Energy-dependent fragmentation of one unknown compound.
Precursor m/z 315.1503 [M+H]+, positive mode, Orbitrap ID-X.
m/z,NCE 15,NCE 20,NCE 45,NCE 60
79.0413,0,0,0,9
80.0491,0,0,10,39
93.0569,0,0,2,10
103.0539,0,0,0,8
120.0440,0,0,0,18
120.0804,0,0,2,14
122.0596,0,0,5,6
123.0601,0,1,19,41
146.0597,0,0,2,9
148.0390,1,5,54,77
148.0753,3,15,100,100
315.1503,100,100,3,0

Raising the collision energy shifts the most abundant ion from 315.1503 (C18H20FN2O2+) to 148.0753 (C9H10NO+).
FRAGMENTS	148.0753 C9H10NO+; 148.0390 C8H6NO2+; 123.0601 C8H8F+; 120.0804 C8H10N+; 120.0440 C7H6NO+; 80.0491 C5H6N+
FORMULA	C18H19FN2O2
SMILES	Cc1ccc(CNC(=O)C2CCOC2c2ccncc2)cc1F
NAME	rac-(2R,3R)-N-[(3-fluoro-4-methylphenyl)methyl]-2-(pyridin-4-yl)oxolane-3-carboxamide
